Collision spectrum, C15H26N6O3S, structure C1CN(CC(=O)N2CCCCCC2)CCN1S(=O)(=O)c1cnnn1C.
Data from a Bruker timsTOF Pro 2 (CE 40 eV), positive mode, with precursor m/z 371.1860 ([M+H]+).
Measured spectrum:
{"peakList": {"224.1765": 1.00, "221.1530": 0.36, "97.0768": 0.22, "169.1346": 0.17, "226.1922": 0.16, "99.0923": 0.13, "142.1236": 0.08, "98.0970": 0.06, "208.1452": 0.06, "254.1327": 0.06, "223.1681": 0.06, "112.1128": 0.05, "127.0333": 0.04, "181.1343": 0.04, "95.0609": 0.04, "220.1448": 0.04, "98.0064": 0.03, "272.1430": 0.03, "210.1612": 0.03, "100.1127": 0.02}}
CCS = 193.7
